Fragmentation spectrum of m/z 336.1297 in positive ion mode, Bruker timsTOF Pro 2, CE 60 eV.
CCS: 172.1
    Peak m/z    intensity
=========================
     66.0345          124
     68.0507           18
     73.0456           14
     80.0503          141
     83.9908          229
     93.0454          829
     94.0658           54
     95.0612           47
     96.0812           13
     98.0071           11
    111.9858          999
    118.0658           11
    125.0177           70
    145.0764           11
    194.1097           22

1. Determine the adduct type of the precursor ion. [M+H]+
2. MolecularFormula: C15H18FN5OS
3. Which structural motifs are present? amide; tertiary amine; pyrrolidine; thiazole; pyrimidine
4. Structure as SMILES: C(C1CC(F)CN1Cc1cncnc1)N(C)C(=O)c1cscn1
